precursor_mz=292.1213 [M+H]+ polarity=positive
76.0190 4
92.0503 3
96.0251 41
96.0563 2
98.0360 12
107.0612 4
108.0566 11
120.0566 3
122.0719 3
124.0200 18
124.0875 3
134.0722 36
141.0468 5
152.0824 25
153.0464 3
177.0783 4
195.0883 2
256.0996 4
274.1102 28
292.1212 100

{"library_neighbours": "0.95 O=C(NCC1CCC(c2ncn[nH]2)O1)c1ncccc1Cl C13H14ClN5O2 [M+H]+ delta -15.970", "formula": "C13H14FN5O2", "smiles": "O=C(NCC1CCC(c2ncn[nH]2)O1)c1ncccc1F", "instrument": "Bruker timsTOF Pro 2", "collision_energy": "20/40/60 eV combined", "ccs": "162.9"}
